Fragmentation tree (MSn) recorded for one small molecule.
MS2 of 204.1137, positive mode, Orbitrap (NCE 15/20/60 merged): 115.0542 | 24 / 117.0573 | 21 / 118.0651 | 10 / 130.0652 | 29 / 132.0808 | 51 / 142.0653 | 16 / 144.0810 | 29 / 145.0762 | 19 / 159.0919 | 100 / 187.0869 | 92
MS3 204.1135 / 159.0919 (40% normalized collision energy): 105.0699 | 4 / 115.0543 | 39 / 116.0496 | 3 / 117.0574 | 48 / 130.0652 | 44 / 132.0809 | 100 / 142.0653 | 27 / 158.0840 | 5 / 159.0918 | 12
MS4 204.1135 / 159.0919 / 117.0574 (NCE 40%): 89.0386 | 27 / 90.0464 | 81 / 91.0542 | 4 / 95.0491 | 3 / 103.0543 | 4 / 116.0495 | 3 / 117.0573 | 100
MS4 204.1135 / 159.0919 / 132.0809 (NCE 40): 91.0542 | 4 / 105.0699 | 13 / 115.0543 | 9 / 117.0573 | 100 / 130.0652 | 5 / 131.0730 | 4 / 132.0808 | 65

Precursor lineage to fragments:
C11H14N3O+, minus CH3NO gives C10H11N2+, minus C2H4N gives C8H7N+
C11H14N3O+, minus CH3NO gives C10H11N2+, minus CHN gives C9H10N+
{"adduct": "[M+H]+", "formula": "C11H13N3O", "class": "Indoles and derivatives / Tryptamines and derivatives", "name": "L-Tryptophanamide", "smiles": "NC(=O)C(N)Cc1c[nH]c2ccccc12"}
